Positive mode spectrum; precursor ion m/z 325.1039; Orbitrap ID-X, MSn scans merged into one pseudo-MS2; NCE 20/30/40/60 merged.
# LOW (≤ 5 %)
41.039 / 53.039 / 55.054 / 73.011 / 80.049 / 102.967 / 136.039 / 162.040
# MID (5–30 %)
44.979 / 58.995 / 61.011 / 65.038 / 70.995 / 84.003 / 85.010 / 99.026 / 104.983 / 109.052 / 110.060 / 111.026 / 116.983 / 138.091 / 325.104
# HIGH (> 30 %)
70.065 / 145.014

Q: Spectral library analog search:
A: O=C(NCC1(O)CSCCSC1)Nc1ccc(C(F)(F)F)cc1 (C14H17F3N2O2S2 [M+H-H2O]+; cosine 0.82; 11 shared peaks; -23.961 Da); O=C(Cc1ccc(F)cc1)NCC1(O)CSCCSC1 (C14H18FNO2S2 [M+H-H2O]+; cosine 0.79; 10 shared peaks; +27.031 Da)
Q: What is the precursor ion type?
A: [M+H-H2O]+
Q: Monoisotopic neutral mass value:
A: 342.1072
Q: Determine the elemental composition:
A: C15H22N2O3S2
Q: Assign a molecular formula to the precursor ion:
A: C15H21N2O2S2+
Q: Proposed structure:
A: CCOc1ccccc1NC(=O)NCC1(O)CSCCSC1
